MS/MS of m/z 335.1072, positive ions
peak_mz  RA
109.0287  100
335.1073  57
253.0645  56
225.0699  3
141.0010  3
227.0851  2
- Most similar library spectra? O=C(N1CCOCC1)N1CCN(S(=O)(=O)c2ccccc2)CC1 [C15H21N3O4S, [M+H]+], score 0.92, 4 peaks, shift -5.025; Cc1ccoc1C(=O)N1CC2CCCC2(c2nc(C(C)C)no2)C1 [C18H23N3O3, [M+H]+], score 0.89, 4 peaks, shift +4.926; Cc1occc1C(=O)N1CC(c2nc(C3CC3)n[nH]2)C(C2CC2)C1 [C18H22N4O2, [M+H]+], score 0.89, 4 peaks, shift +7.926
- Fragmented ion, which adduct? [M+H]+
- Neutral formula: C16H18N2O4S
- Notes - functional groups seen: amide, sulfonamide, benzene ring, piperazine, furan
- What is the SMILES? Cc1ccoc1C(=O)N1CCN(S(=O)(=O)c2ccccc2)CC1
- Instrument: Bruker timsTOF Pro 2
- Collision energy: 20 eV
- Collision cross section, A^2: 171.0
